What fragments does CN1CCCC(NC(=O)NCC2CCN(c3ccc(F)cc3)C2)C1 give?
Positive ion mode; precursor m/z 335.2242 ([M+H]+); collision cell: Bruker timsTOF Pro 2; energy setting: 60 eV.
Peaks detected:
tall [30-100%]:
98.0972 [C6H12N+]; 70.0654 [C4H8N+]
medium [5-30%]:
178.1032 [C11H13FN+]; 176.0880 [C11H11FN+]; 150.0720 [C9H9FN+]; 141.1029 [C7H13N2O+]; 124.0569 [C7H7FN+]; 122.0409 [C7H5FN+]
CCS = 176.5
